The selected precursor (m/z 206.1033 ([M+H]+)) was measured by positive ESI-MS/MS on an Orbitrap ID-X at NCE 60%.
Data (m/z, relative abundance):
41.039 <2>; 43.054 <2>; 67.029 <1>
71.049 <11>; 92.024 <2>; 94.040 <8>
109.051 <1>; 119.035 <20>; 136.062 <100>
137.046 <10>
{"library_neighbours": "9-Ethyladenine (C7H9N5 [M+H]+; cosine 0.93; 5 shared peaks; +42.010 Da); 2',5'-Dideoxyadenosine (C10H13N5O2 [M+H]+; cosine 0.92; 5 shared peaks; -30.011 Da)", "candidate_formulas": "C9H19NS2 (+0.6 ppm), C9H11N5O (-1.6 ppm), C8H15NO5 (+4.9 ppm)", "formula": "C9H11N5O", "fragments": "136.062 C5H6N5+, 119.035 C5H3N4+, 71.049 C4H7O+", "class": "Purines and purine derivatives", "smiles": "n1cnc(N)c2ncn(C3CCCO3)c12"}
